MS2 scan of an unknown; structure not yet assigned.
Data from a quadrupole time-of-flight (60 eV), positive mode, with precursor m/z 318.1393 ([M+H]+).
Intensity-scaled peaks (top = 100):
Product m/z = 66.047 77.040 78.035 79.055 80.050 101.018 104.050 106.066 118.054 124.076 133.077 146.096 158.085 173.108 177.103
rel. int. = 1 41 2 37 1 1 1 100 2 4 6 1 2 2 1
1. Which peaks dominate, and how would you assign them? 133.077 C8H9N2+; 106.066 C7H8N+; 77.040 C6H5+
2. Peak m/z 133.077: C8H9N2+
3. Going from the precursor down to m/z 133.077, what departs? C7H11N3OS
4. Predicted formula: C15H19N5OS
5. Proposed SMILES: CCc1ccnc(C(=O)N2CCN(c3nc(C)ns3)CC2)c1
